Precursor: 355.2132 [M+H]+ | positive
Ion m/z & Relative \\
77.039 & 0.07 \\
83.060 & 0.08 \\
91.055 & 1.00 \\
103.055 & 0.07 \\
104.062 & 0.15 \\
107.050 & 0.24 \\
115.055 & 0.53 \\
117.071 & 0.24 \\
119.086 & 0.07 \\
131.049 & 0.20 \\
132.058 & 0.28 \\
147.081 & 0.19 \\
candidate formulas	C20H26N4O2 (+1.0 ppm), C18H31N2O3P (-3.7 ppm), C20H31FO2S (+8.6 ppm), C17H36ClO3P (-8.9 ppm); 39 CHNOPSFCl formulas within 10 ppm
formula	C20H26N4O2
groups	lactam; methoxy; secondary amine; benzene ring; imidazole
smiles	COc1ccccc1C=CCNC1CCC(=O)N(C)C1c1nccn1C
name	(5R,6R)-5-{[3-(2-methoxyphenyl)prop-2-en-1-yl]amino}-1-methyl-6-(1-methyl-1H-imidazol-2-yl)piperidin-2-one
instrument	Bruker timsTOF Pro 2
collision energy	60 eV
ccs	178.9
